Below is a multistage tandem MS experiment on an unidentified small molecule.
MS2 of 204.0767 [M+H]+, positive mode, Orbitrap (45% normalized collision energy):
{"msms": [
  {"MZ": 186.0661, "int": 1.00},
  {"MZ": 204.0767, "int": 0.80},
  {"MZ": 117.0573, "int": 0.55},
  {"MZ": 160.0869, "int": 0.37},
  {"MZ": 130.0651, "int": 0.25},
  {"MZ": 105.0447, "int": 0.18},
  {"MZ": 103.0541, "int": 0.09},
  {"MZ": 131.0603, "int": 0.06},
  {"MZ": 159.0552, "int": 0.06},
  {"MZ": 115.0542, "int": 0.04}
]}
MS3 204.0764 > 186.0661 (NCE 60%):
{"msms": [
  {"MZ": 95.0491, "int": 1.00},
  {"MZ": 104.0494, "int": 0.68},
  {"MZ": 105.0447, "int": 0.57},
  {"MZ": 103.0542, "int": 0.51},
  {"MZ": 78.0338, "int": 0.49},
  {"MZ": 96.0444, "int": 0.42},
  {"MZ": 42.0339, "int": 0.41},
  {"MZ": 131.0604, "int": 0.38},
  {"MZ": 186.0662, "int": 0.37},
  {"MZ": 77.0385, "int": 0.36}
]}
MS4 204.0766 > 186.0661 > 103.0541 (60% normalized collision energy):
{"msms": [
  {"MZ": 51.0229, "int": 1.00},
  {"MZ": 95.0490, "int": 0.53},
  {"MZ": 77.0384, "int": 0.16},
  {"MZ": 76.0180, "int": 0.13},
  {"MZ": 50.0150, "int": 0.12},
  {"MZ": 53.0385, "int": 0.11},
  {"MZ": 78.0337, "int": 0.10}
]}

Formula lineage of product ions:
C10H10N3O2+ -(H2O)-> C10H8N3O+
Write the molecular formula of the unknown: C10H9N3O2. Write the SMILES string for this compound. Cn1cc(C(=O)O)c(-c2cccnc2)n1.
